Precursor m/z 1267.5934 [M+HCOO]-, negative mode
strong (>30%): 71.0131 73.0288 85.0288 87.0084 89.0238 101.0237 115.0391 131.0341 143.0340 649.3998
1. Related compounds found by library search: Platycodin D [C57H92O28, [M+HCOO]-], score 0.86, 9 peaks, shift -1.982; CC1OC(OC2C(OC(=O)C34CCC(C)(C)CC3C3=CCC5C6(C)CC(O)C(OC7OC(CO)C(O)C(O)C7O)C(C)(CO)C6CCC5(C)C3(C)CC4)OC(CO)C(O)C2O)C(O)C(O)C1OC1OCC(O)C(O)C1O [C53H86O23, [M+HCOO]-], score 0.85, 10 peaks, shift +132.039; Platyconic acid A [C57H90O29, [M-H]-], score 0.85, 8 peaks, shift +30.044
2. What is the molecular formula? C58H94O27
3. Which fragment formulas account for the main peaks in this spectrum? 115.0391 C5H7O3-; 85.0288 C4H5O2-; 71.0131 C3H3O2-
4. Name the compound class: Prenol lipids
5. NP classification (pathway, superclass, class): Terpenoids / Triterpenoids
6. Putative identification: Polygalasaponin V
7. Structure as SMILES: CC1OC(OC2C(OC(=O)C34CCC(C)(C)CC3C3=CCC5C6(C)CC(O)C(OC7OC(CO)C(O)C(O)C7O)C(C)(CO)C6CCC5(C)C3(C)CC4)OC(CO)C(O)C2O)C(O)C(OC2OCC(O)(CO)C2O)C1OC1OCC(O)C(O)C1O
8. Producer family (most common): Polygalaceae
9. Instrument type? Orbitrap ID-X
10. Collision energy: stepped or merged NCE 15/20/60
